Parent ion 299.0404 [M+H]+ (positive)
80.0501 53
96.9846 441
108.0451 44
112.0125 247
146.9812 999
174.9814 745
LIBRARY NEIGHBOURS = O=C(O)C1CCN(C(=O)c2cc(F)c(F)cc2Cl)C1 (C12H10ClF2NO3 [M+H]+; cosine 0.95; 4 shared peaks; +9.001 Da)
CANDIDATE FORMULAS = C7H13F3O7S (-1.0 ppm), C8H6F4N4O4 (+2.0 ppm), C13H9ClF2N2O2 (+3.6 ppm), C8H14F4O3S2 (+3.6 ppm), C12H9F2N2O3P (+4.2 ppm); 65 CHNOPSFCl formulas within 10 ppm
FORMULA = C13H9ClF2N2O2
SMILES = COc1ccncc1NC(=O)c1ccc(F)c(Cl)c1F
INSTRUMENT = Bruker timsTOF Pro 2
COLLISION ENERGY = 60 eV
